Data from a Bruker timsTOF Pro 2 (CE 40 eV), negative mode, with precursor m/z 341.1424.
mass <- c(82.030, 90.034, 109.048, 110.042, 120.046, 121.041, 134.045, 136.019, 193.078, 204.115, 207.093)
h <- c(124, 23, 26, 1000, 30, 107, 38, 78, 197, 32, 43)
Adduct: [M-H]-
Formula: C18H19FN4O2
Smiles: O=C(CN1CCN(C(=O)c2ccccn2)CC1)Nc1ccc(F)cc1
